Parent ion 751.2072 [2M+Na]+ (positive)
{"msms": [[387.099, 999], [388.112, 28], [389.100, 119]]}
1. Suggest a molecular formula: C17H20N2O5S
2. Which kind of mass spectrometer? Bruker timsTOF Pro 2
3. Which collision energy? stepped 20/40/60 eV
4. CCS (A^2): 265.1
